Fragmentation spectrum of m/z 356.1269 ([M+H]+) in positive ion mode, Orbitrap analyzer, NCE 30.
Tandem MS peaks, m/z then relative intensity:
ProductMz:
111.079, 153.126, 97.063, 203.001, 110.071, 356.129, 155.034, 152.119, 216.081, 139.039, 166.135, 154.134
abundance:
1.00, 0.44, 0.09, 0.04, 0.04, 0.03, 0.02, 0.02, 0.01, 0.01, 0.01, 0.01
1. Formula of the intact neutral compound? C15H21N3O5S
2. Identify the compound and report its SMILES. CCCC(C)c1cc(NS(=O)(=O)c2cc(C(=O)OC)oc2C)n[nH]1
3. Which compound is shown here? methyl 5-methyl-4-{[3-(pentan-2-yl)-1H-pyrazol-5-yl]sulfamoyl}furan-2-carboxylate
